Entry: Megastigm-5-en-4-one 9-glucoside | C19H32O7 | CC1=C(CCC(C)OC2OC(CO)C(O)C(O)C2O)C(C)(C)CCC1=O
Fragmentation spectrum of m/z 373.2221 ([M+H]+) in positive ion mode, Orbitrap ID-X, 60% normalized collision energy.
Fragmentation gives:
85.0281:430[C4H5O2+] 95.0852:555[C7H11+] 109.1008:999[C8H13+] 111.0801:362[C7H11O+] 119.0852:362[C9H11+] 123.0801:408[C8H11O+] 133.1009:322[C10H13+] 137.0959:800[C9H13O+]
